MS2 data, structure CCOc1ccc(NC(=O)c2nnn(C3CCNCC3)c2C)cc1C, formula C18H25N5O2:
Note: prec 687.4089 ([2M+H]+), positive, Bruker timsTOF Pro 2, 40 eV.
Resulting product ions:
344.2078 (999), 233.1283 (476), 84.0805 (317), 127.1236 (137), 82.0660 (64), 218.1195 (49)
